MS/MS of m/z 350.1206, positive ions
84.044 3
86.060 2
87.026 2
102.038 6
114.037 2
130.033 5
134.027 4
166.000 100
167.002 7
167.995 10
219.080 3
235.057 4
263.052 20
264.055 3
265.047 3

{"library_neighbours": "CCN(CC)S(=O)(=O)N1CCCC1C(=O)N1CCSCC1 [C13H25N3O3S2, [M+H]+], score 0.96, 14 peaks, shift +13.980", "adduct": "[M+H]+", "neutral_mass": "349.1130", "formula": "C13H23N3O4S2", "precursor_ion": "C13H24N3O4S2+", "neutral_losses": "C4H9NO (morpholine) to 263.052", "smiles": "C1CSCCN1C(=O)C1CCCN1S(=O)(=O)N1CCOCC1", "instrument": "Bruker timsTOF Pro 2", "collision_energy": "40 eV", "ccs": "173.4"}
